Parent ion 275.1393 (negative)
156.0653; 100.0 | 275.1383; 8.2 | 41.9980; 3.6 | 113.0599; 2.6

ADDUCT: [M-H]-
NEUTRAL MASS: 276.1474
FORMULA: C15H20N2O3
GROUPS: carboxylic acid, urea, benzene ring
SMILES: CC(C)CC(NC(=O)N1CCc2ccccc21)C(=O)O
NAME: (Indoline-1-carbonyl)-L-leucine
INSTRUMENT: Orbitrap ID-X
COLLISION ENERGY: NCE 15%
